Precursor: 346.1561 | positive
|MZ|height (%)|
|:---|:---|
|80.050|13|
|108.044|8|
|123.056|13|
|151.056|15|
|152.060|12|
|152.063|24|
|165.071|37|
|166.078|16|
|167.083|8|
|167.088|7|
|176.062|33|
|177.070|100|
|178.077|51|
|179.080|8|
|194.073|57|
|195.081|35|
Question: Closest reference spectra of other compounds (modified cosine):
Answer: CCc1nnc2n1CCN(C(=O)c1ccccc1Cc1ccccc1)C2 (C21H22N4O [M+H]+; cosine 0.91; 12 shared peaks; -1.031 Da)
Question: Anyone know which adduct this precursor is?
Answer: [M+H]+
Question: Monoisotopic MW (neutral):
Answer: 345.1477
Question: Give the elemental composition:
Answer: C21H19N3O2
Question: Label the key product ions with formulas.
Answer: 195.081 C14H11O+; 194.073 C12H8N3+; 177.070 C14H9+; 176.062 C14H8+; 167.088 C13H11+; 165.071 C13H9+; 123.056 C6H7N2O+; 108.044 C6H6NO+
Question: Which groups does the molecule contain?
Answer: amide, benzene ring, pyrimidine
Question: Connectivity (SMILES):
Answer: O=C(c1ccccc1Cc1ccccc1)N1CCc2nc[nH]c(=O)c2C1
Question: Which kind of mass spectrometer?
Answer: Bruker timsTOF Pro 2
Question: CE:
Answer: 60 eV
Question: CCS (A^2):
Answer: 175.7
